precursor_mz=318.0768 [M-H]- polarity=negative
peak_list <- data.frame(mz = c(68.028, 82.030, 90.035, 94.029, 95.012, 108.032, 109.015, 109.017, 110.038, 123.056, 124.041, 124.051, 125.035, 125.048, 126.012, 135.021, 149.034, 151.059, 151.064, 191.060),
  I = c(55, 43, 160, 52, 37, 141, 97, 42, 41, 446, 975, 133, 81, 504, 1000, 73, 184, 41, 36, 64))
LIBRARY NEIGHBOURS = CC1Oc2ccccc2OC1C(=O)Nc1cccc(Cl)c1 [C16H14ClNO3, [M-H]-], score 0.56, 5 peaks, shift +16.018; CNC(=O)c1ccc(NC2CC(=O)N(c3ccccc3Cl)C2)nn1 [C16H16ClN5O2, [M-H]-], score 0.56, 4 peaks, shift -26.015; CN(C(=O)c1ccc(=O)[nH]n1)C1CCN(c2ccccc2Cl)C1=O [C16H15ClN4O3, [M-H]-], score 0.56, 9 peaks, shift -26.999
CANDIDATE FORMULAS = C14H14ClN5O2 (+1.5 ppm), C12H18FN3O2S2 (+5.1 ppm), C13H18ClNO6 (+5.7 ppm); 68 CHNOPSFCl formulas within 10 ppm
FORMULA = C14H14ClN5O2
SMILES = Clc1ccccc1N1CCC(N(C)C(=O)c2c[nH]nn2)C1=O
INSTRUMENT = Bruker timsTOF Pro 2
COLLISION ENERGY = 40 eV
CCS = 175.9
